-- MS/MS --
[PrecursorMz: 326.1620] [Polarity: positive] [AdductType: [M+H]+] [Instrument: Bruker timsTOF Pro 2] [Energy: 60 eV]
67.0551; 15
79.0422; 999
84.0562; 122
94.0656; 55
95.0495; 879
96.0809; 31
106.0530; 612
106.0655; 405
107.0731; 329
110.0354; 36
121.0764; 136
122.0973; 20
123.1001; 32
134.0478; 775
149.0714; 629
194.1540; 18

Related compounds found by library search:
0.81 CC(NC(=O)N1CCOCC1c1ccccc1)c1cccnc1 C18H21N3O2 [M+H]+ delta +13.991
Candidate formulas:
C14H28FNO2S2 (+0.5 ppm), C17H19N5O2 (+2.6 ppm), C14H23N5O2S (-7.8 ppm), C14H20F5N3 (-9.3 ppm); 31 CHNOPSFCl formulas within 10 ppm
So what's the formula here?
C17H19N5O2
What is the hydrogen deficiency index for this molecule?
11
Proposed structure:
Cc1ccc(Cn2nccc2NC(=O)NC(C)c2ccncc2)o1
